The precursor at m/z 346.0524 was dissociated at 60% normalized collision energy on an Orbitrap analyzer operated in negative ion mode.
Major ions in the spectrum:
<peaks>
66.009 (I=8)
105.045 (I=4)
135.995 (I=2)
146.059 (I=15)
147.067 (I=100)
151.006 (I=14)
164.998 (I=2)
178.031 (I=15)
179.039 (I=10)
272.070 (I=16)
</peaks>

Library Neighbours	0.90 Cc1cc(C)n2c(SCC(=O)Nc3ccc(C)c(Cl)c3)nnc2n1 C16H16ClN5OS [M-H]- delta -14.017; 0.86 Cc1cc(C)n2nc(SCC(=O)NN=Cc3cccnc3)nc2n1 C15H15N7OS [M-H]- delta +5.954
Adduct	[M-H]-
Neutral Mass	347.0608
Formula	C15H14ClN5OS
Smiles	Cc1cc(C)n2nc(SCC(=O)Nc3ccc(Cl)cc3)nc2n1
